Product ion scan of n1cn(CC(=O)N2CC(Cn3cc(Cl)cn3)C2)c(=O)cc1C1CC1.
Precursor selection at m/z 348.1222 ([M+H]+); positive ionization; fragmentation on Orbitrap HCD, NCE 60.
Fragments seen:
strong (>30%): 55.0176	167.0813	177.0657
medium (5-30%): 55.0540	82.0648	107.0600	115.0054	121.0757	149.0707	172.0635	173.0475	198.0426
